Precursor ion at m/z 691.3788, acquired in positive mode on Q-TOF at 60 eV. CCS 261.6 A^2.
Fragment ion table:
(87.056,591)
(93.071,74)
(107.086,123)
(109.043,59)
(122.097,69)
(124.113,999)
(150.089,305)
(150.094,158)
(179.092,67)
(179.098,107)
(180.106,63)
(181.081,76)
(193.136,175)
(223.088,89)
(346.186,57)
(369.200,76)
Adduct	[2M+H]+
Formula	C19H24FN3O2
Precursor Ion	C38H49F2N6O4+
Smiles	N(CCNC(=O)N1CC2CC=CCC2C1)C(=O)Cc1cccc(F)c1
